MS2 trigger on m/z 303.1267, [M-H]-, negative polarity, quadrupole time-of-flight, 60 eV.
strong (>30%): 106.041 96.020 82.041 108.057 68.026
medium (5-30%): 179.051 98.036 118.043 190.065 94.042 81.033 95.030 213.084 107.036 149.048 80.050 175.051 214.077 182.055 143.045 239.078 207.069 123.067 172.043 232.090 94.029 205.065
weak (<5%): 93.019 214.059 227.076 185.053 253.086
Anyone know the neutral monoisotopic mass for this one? 304.1336
Seeing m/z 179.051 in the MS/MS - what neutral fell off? C5H8N4
Best-fit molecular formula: C15H17FN4O2
Structure, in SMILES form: CCc1ccc(F)cc1C(=O)NC1CCOC1c1ncn[nH]1
